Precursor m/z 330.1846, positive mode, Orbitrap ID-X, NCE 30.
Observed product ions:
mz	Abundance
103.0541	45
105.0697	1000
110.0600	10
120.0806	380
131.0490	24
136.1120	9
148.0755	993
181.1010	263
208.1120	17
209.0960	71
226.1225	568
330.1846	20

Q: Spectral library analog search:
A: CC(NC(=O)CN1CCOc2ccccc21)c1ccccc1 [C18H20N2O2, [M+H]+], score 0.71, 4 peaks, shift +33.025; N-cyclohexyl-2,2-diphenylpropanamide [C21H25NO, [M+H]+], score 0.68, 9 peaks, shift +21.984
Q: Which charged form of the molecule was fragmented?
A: [M+H]+
Q: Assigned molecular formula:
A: C23H23NO
Q: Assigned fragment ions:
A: 226.1225 C15H16NO+, 209.0960 C15H13O+, 181.1010 C14H13+, 148.0755 C9H10NO+, 120.0806 C8H10N+, 105.0697 C8H9+, 103.0541 C8H7+
Q: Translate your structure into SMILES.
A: CC(NC(=O)C(C)(c1ccccc1)c1ccccc1)c1ccccc1
